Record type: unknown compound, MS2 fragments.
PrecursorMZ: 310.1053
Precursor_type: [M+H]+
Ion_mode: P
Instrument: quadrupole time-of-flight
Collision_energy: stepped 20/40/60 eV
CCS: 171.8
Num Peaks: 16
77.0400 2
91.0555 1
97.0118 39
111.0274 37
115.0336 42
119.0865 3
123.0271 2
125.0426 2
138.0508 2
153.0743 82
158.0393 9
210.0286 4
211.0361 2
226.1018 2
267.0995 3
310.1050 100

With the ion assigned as [M+H]+, the free molecule has mass 310.1053 - 1.0073 = 309.0980.
Mass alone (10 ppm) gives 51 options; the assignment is C14H19N3OS2, error +3.5 ppm, RDBE 7.
Working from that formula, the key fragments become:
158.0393 C5H8N3OS+, loss of C9H12S
153.0743 C9H13S+, loss of C5H7N3OS
115.0336 C4H7N2S+, loss of C10H13NOS
97.0118 C5H5S+, loss of C9H15N3OS
Bond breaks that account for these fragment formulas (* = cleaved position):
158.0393 *NC(=O)c1snnc1CC
153.0743 *C(c1cccs1)C(C)(C)C
115.0336 *c1snnc1CC
97.0118 *C(*)c1cccs1
Here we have N-[2,2-dimethyl-1-(thiophen-2-yl)propyl]-4-ethyl-1,2,3-thiadiazole-5-carboxamide, C14H19N3OS2, whose SMILES is CC(C)(C)C(NC(=O)c1snnc1CC)c1cccs1.
